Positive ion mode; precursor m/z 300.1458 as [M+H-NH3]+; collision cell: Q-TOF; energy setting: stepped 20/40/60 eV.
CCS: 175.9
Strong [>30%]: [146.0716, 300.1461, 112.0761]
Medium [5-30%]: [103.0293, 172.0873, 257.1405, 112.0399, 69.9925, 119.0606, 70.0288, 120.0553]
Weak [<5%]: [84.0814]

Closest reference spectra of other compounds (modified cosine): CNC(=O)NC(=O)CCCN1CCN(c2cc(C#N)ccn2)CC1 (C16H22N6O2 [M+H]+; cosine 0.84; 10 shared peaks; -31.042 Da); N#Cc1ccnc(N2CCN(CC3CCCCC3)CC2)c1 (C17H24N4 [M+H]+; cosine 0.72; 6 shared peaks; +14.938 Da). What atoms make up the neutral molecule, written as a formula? C15H20N6O2. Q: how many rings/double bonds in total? 9. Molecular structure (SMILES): N#Cc1ccnc(N2CCN(CCCC(=O)NC(N)=O)CC2)c1.
